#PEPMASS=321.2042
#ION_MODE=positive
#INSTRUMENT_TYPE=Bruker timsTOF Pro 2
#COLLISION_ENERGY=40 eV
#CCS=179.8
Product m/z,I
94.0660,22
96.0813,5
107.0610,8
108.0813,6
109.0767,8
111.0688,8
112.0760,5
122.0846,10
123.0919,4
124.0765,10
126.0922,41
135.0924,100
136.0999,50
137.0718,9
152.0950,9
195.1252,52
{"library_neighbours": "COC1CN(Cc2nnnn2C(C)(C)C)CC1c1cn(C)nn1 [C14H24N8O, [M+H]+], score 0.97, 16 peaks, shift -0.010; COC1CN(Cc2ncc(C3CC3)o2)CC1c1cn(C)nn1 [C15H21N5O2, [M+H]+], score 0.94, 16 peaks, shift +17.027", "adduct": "[M+H]+", "candidate_formulas": "C15H24N6O2 (+2.7 ppm), C20H26F2O (+5.5 ppm), C19H28O4 (-5.7 ppm), C10H24F4N6O (+6.7 ppm), C20H24N4 (-9.9 ppm); 22 CHNOPSFCl formulas within 10 ppm", "formula": "C15H24N6O2", "smiles": "C1(OC)CN(Cc2nc(CC(C)C)no2)CC1c1cn(C)nn1"}
